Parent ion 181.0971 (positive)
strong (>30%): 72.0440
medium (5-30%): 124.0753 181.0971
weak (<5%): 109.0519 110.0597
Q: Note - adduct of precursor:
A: [M]+
Q: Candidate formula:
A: C9H13N2O2+
Q: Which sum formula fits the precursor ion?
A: C9H13N2O2+
Q: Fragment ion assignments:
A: 72.0440 C3H6NO+
Q: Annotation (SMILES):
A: CN(C)C(=O)Oc1ccc[n+](C)c1
Q: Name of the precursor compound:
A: pyridostigmine
Q: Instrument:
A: Orbitrap ID-X
Q: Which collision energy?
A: NCE 30%
